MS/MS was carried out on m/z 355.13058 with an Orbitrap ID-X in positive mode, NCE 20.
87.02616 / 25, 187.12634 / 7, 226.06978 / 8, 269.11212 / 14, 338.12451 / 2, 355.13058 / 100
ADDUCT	[M+H]+
NEUTRAL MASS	354.1236
FORMULA	C17H23FN2OS2
SMILES	O=C(CSc1ccc(F)cc1)N1CCCN(C2CCSC2)CC1
